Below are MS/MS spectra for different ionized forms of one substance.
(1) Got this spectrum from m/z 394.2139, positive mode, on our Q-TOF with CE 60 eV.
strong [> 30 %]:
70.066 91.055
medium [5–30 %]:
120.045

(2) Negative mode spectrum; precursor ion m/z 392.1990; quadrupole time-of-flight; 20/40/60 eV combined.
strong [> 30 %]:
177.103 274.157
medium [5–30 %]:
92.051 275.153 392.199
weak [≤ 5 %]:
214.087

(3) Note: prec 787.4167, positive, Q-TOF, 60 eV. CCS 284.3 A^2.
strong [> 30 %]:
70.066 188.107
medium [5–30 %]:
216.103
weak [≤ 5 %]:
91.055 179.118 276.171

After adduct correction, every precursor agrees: 393.2066 from 394.2139 as [M+H]+, 393.2063 from 392.1990 as [M-H]-, 393.2047 from 787.4167 as [2M+H]+.
Q: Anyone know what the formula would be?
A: C23H27N3O3
Q: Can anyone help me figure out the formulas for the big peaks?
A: from the [M-H]- precursor, 274.157 C15H20N3O2-, 214.087 C13H12NO2-, 177.103 C10H13N2O-, 92.051 C6H6N-
Q: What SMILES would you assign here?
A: CC(C)NC(=O)c1ccc(NC(=O)C2CCCN2C(=O)Cc2ccccc2)cc1
